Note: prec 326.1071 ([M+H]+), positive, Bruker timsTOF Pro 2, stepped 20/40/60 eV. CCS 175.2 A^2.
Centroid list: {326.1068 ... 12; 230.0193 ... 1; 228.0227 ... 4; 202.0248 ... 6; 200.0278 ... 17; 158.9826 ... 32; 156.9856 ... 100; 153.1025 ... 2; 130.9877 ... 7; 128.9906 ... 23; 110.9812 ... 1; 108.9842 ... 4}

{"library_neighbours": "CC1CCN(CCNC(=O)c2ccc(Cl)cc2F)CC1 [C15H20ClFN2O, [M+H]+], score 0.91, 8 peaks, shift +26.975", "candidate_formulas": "C15H17ClFN3O2 (+1.5 ppm), C12H21Cl2F4N (+3.4 ppm), C14H22Cl2FNO2 (-4.1 ppm), C9H19ClF3N3O4 (-5.5 ppm), C12H21ClFN3O2S (-8.9 ppm); 54 CHNOPSFCl formulas within 10 ppm", "formula": "C15H17ClFN3O2", "precursor_ion": "C15H18ClFN3O2+", "name": "N-[1-(3-tert-butyl-1,2,4-oxadiazol-5-yl)ethyl]-4-chloro-2-fluorobenzamide", "smiles": "C(C)(NC(=O)c1ccc(Cl)cc1F)c1nc(C(C)(C)C)no1"}
